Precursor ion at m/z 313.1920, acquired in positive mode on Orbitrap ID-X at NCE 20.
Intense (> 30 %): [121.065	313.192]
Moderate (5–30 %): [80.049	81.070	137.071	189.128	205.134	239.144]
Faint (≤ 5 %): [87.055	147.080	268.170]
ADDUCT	[M+H]+
FORMULA	C19H24N2O2
FRAGMENTS	205.134 C12H17N2O+, 137.071 C7H9N2O+, 121.065 C8H9O+
SMILES	COc1ccc(C2CCCCN(C(=O)Cn3cccc3)C2)cc1
